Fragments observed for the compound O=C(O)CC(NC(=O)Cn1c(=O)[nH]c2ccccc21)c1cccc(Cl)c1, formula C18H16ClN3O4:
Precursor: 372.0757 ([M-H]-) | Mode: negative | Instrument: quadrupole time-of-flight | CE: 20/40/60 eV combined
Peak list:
372.076 78 C18H15ClN3O4-
198.032 7 C9H9ClNO2-
190.062 94 C9H8N3O2-
181.006 6 C9H6ClO2-
173.036 30 C9H5N2O2-
147.057 23 C8H7N2O-
145.041 100 C8H5N2O-
137.016 3 C8H6Cl-
132.033 19
117.046 15 C7H5N2-
CCS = 183.7
